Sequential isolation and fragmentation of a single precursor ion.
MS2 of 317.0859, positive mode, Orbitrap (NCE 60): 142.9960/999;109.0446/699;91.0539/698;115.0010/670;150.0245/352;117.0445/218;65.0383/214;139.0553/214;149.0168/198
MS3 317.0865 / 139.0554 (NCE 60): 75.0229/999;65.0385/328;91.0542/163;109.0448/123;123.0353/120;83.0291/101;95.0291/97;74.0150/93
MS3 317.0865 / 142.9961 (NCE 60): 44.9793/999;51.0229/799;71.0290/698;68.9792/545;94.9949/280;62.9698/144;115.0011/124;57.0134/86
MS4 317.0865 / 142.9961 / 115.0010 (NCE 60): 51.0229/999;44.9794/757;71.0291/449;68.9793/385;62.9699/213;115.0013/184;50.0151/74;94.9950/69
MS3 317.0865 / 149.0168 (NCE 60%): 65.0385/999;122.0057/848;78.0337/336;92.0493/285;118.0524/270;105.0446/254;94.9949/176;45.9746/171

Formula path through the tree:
C15H14FN4OS+, minus C7H6N4S gives C8H8FO+
{"adduct": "[M+H]+", "formula": "C15H13FN4OS", "smiles": "Fc1ccccc1OCCSc1nnnn1-c1ccccc1"}
